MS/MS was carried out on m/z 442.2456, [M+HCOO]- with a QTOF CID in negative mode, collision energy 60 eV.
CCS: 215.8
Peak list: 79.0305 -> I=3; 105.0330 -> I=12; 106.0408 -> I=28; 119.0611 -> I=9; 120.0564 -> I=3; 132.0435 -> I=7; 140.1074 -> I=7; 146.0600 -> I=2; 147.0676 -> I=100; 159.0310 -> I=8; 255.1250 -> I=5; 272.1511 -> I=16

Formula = C22H31N5O2
Smiles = Cc1n[nH]c2ncc(NC(=O)C3CCC(NC(=O)CC4CCCCC4)CC3)cc12
